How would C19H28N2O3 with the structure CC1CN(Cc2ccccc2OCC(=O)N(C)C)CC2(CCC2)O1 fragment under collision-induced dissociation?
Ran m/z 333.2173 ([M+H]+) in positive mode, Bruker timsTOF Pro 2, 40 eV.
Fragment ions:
strong: 86.0607 [C4H8NO+] 121.0659 [C8H9O+] | medium: 91.0552 [C7H7+] 93.0710 [C7H9+] 164.1083 [C10H14NO+] 192.1027 [C11H14NO2+]
Ion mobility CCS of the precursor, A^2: 177.4
